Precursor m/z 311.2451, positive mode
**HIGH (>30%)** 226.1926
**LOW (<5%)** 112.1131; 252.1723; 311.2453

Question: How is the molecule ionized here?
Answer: [M+H]+
Question: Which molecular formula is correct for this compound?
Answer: C16H30N4O2
Question: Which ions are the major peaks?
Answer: 226.1926 C12H24N3O+; 112.1131 C7H14N+
Question: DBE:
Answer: 4
Question: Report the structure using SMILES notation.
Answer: CC(C)NC(=O)N1CCN(C2CCCN(C(C)C)C2=O)CC1
Question: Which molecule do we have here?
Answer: 4-[2-oxo-1-(propan-2-yl)piperidin-3-yl]-N-(propan-2-yl)piperazine-1-carboxamide
Question: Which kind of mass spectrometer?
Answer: Bruker timsTOF Pro 2
Question: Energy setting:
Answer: 20 eV
Question: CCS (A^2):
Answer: 181.7
